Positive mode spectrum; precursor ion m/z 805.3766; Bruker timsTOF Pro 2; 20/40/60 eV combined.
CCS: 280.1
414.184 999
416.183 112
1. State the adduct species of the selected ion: [2M+Na]+
2. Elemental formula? C20H29N3O3S
